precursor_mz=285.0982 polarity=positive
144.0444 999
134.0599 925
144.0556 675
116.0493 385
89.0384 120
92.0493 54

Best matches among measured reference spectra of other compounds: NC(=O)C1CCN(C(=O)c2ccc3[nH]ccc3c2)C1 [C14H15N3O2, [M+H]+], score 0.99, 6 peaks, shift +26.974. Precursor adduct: [M+H]+. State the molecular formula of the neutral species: C14H12N4O3. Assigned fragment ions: 144.0444 C9H6NO+, 116.0493 C8H6N+. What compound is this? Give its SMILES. c1cc2cc[nH]c2cc1C(=O)Nc1cn[nH]c1C(=O)OC. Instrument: Orbitrap ID-X. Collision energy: NCE 60.
